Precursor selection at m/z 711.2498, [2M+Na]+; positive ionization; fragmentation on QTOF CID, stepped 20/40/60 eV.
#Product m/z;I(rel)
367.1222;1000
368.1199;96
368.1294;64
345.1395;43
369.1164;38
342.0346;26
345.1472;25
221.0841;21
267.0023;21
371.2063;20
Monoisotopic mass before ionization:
344.1307
Elemental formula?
C17H20N4O2S
